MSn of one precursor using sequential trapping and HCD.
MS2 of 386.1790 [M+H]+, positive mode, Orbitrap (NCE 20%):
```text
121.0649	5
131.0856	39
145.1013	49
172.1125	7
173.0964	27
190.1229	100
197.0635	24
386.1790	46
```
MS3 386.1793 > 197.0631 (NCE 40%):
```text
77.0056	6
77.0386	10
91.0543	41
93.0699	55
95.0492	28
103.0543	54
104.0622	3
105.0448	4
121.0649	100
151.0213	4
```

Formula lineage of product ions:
C22H28NO3S+ -(C12H15NO)-> C10H13O2S+
Elemental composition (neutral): C22H27NO3S. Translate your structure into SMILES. CCS(=O)(=O)c1ccc(C(C)NC(=O)C2(c3cccc(C)c3)CCC2)cc1.
